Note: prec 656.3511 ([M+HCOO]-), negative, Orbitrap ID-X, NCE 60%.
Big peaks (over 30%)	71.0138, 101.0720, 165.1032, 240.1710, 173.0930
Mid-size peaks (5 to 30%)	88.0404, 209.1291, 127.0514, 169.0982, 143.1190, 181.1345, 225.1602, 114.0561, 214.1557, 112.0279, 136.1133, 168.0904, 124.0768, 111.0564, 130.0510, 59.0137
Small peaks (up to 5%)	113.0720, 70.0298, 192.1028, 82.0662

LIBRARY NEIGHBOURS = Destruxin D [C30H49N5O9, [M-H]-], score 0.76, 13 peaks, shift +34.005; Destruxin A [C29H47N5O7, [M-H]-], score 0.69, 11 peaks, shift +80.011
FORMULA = C29H49N5O9
FRAGMENTS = 59.0137 C2H3O2-
DIAGNOSTIC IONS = 59.0137 = acetate or sugar cross-ring ion
CLASS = Peptidomimetics / Depsipeptides
SMILES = CCC(C)C1NC(=O)C2CCCN2C(=O)C(CC(O)CO)OC(=O)CCNC(=O)C(C)N(C)C(=O)C(C(C)C)N(C)C1=O
NAME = Destruxin Ed1
